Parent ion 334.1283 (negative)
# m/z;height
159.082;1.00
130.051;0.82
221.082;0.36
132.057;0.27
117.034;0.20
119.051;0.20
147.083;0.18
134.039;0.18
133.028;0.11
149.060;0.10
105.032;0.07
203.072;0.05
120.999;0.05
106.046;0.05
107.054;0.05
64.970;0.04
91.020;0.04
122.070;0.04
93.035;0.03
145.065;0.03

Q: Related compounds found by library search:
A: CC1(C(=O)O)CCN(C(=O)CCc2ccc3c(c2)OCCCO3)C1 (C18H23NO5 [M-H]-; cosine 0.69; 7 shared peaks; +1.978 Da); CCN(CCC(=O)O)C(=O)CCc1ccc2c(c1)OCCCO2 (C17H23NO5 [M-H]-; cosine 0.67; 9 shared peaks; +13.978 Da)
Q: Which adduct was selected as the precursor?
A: [M-H]-
Q: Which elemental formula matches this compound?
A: C17H21NO6
Q: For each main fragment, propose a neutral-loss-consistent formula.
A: 221.082 C12H13O4-, 159.082 C11H11O-, 149.060 C9H9O2-, 133.028 C8H5O2-, 132.057 C9H8O-, 130.051 C5H8NO3-, 119.051 C8H7O-, 117.034 C8H5O-
Q: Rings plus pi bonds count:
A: 8
Q: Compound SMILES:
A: O=C(O)C1COCCN1C(=O)CCc1ccc2c(c1)OCCCO2
Q: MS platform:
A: Bruker timsTOF Pro 2
Q: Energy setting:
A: 60 eV
Q: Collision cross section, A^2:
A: 174.6
